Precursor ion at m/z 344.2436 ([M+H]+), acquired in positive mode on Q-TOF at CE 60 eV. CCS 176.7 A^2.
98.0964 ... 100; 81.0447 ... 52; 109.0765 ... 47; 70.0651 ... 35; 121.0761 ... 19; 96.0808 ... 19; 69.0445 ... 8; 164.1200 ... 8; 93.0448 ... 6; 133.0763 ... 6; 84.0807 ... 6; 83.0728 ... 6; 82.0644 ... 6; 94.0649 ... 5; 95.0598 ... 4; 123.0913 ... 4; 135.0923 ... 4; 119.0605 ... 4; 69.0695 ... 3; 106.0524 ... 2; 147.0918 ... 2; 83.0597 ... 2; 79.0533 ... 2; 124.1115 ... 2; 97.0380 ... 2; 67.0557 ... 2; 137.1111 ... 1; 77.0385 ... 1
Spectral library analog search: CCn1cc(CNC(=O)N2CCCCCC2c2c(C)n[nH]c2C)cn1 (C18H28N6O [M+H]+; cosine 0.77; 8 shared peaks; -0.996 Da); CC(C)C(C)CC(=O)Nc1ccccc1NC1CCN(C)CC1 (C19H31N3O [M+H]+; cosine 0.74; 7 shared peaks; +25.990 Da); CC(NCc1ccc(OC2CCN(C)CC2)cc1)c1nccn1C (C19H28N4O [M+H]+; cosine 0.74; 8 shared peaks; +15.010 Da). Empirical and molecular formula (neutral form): C19H29N5O. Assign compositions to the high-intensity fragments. 164.1200 C9H14N3+; 121.0761 C7H9N2+; 109.0765 C6H9N2+; 98.0964 C6H12N+; 96.0808 C6H10N+; 81.0447 C4H5N2+; 70.0651 C4H8N+; 69.0445 C3H5N2+. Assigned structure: C1CC(n2ccnc2)CCN1CC1CCCOC1c1ccnn1CC. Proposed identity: 1-{[(2R,3S)-2-(1-ethyl-1H-pyrazol-5-yl)oxan-3-yl]methyl}-4-(1H-imidazol-1-yl)piperidine.
